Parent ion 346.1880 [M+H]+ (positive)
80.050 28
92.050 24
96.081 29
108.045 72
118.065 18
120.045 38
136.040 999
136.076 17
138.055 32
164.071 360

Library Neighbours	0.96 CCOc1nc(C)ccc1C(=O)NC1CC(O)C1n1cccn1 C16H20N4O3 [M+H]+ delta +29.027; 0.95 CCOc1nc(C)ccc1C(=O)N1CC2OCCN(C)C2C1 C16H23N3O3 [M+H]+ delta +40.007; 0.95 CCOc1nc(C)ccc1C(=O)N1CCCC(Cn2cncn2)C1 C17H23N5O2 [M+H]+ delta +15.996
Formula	C17H23N5O3
Precursor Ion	C17H24N5O3+
Fragments	164.071 C9H10NO2+, 138.055 C7H8NO2+, 136.040 C7H6NO2+, 120.045 C7H6NO+, 108.045 C6H6NO+
Groups	amide, alcohol, pyridine, piperidine
Smiles	CCOc1nc(C)ccc1C(=O)N1CCCC(O)(Cn2ccnn2)C1
Instrument	Bruker timsTOF Pro 2
Collision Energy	40 eV
Ccs	174.0
